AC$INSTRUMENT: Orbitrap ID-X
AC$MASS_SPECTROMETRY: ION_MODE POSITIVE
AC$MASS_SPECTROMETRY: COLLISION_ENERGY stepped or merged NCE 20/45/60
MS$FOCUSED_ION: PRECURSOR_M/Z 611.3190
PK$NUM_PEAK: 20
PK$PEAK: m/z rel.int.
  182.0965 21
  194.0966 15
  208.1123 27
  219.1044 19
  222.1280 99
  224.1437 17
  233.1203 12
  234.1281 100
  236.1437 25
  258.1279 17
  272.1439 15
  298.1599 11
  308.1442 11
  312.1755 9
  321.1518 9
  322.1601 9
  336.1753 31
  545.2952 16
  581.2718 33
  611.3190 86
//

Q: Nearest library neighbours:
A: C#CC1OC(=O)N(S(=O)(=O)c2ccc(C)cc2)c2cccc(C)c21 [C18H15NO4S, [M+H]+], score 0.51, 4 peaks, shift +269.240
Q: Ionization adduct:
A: [M]+
Q: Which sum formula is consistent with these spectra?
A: C42H44ClN2+
Q: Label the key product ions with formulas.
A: 581.2718 C40H38ClN2+; 336.1753 C25H22N+; 234.1281 C17H16N+; 222.1280 C16H16N+; 208.1123 C15H14N+
Q: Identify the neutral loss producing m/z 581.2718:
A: C2H6
Q: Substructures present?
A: aniline nitrogen; benzene ring
Q: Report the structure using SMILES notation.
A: c1ccc2ccc3c(c2c1)C(C)(C)C(C=CC1=C(Cl)C(=CC=C2N(CC)c4ccc5ccccc5c4C2(C)C)CCC1)=[N+]3CC
